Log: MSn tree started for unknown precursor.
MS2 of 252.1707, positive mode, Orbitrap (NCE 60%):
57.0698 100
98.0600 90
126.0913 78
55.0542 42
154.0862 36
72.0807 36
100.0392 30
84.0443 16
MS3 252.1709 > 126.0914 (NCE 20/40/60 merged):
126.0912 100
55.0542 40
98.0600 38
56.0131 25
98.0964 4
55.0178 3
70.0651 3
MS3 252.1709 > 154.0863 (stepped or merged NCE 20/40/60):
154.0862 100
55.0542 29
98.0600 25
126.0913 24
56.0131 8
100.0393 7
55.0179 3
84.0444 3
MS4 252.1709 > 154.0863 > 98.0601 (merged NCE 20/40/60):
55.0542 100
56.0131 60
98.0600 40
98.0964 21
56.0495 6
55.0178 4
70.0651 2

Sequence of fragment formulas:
C13H22N3O2+ -(C6H10N2O)-> C7H12NO+
{"adduct": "[M+H]+", "formula": "C13H21N3O2", "smiles": "CC(C)(C)c1noc(CCC(=O)N2CCCC2)n1"}
